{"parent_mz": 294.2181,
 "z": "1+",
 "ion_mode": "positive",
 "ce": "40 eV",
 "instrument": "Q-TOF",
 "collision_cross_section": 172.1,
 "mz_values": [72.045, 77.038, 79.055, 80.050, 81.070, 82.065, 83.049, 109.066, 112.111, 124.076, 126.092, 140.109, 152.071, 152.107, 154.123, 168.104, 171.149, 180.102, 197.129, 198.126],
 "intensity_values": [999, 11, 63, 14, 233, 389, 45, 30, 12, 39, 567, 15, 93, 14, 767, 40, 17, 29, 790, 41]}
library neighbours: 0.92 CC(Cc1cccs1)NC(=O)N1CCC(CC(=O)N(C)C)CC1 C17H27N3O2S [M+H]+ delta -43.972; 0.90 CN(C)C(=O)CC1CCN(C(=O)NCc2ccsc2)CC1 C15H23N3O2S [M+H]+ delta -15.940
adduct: [M+H]+
formula: C16H27N3O2
precursor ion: C16H28N3O2+
fragments: 197.129 C10H17N2O2+; 154.123 C9H16NO+; 152.071 C8H10NO2+; 126.092 C7H12NO+; 82.065 C5H8N+; 81.070 C6H9+; 79.055 C6H7+; 72.045 C3H6NO+
smiles: CN(C)C(=O)CC1CCN(C(=O)NC2C=CCCC2)CC1
